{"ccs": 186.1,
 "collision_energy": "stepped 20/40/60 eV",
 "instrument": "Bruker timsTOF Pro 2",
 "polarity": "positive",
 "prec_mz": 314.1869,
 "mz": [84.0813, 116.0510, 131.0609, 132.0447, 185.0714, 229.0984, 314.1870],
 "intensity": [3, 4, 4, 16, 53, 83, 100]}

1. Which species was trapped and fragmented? [M+H]+
2. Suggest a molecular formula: C18H23N3O2
3. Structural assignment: OC1CC(c2nc(-c3cccc(CN4CCCCC4)c3)no2)C1
